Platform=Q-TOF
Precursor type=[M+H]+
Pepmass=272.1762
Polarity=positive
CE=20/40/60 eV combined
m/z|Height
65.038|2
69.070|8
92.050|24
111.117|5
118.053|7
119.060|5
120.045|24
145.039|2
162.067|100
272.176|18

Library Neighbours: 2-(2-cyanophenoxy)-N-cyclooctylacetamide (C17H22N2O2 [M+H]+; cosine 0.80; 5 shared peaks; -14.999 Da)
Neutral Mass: 271.1685
Candidate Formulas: C8H23ClFN7 (+0.6 ppm), C16H21N3O (+1.7 ppm), C15H26ClNO (-5.0 ppm); 8 CHNOPSFCl formulas within 10 ppm
Formula: C16H21N3O
Fragments: 162.067 C8H8N3O+; 119.060 C7H7N2+; 118.053 C7H6N2+; 111.117 C8H15+; 92.050 C6H6N+; 69.070 C5H9+
Groups: aniline nitrogen, benzene ring, long alkyl chain
Smiles: c1cc(NC2CCCCCCC2)cc(-c2nnco2)c1
Name: N-[3-(1,3,4-oxadiazol-2-yl)phenyl]cyclooctanamine
